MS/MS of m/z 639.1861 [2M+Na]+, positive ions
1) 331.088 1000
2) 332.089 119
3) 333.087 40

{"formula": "C18H16N2OS", "groups": "amide, benzene ring, pyrrolidine, thiazole", "smiles": "O=C(c1cccc2scnc12)N1CCC(c2ccccc2)C1", "instrument": "Bruker timsTOF Pro 2", "collision_energy": "stepped 20/40/60 eV", "ccs": "286.9"}
